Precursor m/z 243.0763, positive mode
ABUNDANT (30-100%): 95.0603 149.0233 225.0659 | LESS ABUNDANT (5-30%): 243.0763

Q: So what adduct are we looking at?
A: [M+H]+
Q: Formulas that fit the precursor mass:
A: C13H10N2O3 (-0.5 ppm), C7H11N6O2P (+3.8 ppm), C8H13F3N2OS (-4.3 ppm), C8H10F4N2O2 (+4.9 ppm), C8H19ClN2S2 (+5.0 ppm); 12 CHNOPSFCl formulas within 5 ppm
Q: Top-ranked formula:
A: C13H10N2O3
Q: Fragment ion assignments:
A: 225.0659 C13H9N2O2+, 149.0233 C8H5O3+, 95.0603 C5H7N2+
Q: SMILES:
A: O=C(O)c1ccccc1C(=O)Nc1ccccn1
Q: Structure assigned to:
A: 2-[(pyridin-2-yl)carbamoyl]benzoic acid
Q: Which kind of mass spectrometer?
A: Orbitrap ID-X
Q: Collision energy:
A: NCE 20%
